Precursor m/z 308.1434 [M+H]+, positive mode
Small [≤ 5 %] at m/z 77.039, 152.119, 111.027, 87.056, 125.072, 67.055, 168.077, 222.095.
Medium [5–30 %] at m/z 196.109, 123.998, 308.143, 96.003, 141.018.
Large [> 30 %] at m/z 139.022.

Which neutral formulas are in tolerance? C15H21N3O2S (+2.2 ppm), C20H18FNO (-3.6 ppm), C12H20ClF2N5 (-4.6 ppm), C11H21N3O7 (-5.9 ppm); 30 CHNOPSFCl formulas within 10 ppm
Molecular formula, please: C15H21N3O2S
Peak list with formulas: 196.109 C9H14N3O2+; 152.119 C8H14N3+; 139.022 C7H7OS+; 111.027 C6H7S+; 96.003 C5H4S+; 87.056 C3H7N2O+; 77.039 C6H5+
Annotation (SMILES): CCc1ccc(C(=O)N2CCC(N3CCNC3=O)CC2)s1
Which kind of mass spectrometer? Bruker timsTOF Pro 2
CE: stepped 20/40/60 eV
Collision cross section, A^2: 169.1
